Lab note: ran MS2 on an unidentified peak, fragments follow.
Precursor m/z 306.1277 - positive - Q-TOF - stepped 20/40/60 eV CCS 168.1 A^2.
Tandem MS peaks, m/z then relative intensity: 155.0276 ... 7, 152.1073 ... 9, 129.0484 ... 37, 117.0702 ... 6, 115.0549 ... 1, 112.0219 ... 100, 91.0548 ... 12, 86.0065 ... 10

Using [M+H]+, the arithmetic 306.1277 - 1.0073 gives 305.1204 Da for M.
My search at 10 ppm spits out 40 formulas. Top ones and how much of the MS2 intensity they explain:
C12H20FN3O3S -1.7 ppm, 99%
C15H19N3O2S +2.1 ppm, 99%
C8H16FN9OS +7.1 ppm, 99%
Fragment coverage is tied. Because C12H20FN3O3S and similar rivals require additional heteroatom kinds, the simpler C15H19N3O2S is chosen (+2.1 ppm; RDBE 8).
Fragment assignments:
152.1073 C9H14NO+, loss of C6H6N2OS
129.0484 C5H9N2S+, loss of C10H11NO2
112.0219 C5H6NS+, loss of C10H14N2O2
91.0548 C7H7+, loss of C8H13N3O2S; benzyl/tropylium
86.0065 C3H4NS+, loss of C12H16N2O2
Fragments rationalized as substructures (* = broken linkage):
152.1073 *NC(CO)Cc1ccccc1
129.0484 *NC(C)c1nccs1
112.0219 *C(C)c1nccs1
91.0548 *Cc1ccccc1
Verdict: 1-[(2S)-1-hydroxy-3-phenylpropan-2-yl]-3-[1-(1,3-thiazol-2-yl)ethyl]urea, formula C15H19N3O2S, SMILES CC(NC(=O)NC(CO)Cc1ccccc1)c1nccs1.
